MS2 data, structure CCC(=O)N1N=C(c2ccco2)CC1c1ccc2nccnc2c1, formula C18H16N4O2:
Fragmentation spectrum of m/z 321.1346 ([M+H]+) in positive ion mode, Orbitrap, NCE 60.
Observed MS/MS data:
m/e | Abundance
56.049 | 0.17
94.029 | 0.40
107.060 | 0.21
110.060 | 0.16
128.049 | 0.13
131.060 | 0.22
135.055 | 0.22
155.060 | 1.00
166.065 | 0.13
167.060 | 0.59
168.068 | 0.15
172.087 | 0.31
182.072 | 0.30
185.071 | 0.47
205.076 | 0.13
219.079 | 0.19
220.087 | 0.26
248.082 | 0.12
